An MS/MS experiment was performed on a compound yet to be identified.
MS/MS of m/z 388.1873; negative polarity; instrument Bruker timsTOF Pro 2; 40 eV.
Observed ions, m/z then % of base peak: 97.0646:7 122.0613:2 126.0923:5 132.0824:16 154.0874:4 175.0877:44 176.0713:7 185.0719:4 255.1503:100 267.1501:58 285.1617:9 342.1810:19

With [M+HCOO]- as the ion type, we get M = 388.1873 - 44.9982 = 343.1891.
Accurate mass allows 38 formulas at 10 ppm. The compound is C19H25N3O3 (-1.4 ppm, 9 rings plus double bonds).
Explained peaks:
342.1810 C19H24N3O3-, loss of formic acid from the adduct (CH2O2)
285.1617 C17H21N2O2-, loss of C3H5NO3
267.1501 C17H19N2O-, loss of C3H7NO4
255.1503 C16H19N2O-, loss of C4H7NO4
176.0713 C10H10NO2-, loss of C10H16N2O3
175.0877 C10H11N2O-, loss of C10H15NO4
132.0824 C9H10N-, loss of C11H16N2O5
Bond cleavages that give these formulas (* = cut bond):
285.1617 *C12CCOCC1CN(C(=O)c1ccc(C3CC3)nc1C)C2
175.0877 *N(*)C(=O)c1ccc(C2CC2)nc1C
132.0824 *c1ccc(C2CC2)nc1C
Taken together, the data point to CNC(=O)C12CCOCC1CN(C(=O)c1ccc(C3CC3)nc1C)C2 (C19H25N3O3).
